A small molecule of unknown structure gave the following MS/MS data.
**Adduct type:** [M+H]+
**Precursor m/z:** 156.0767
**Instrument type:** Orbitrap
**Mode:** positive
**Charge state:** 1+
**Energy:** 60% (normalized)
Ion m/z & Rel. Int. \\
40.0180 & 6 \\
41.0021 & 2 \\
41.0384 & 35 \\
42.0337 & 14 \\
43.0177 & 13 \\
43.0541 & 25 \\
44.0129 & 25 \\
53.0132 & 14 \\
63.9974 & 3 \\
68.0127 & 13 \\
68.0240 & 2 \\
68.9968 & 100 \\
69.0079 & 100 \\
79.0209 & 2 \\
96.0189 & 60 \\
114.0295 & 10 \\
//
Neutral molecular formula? C6H9N3O2
Putative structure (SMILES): CC(C)n1cc(C(=O)O)nn1
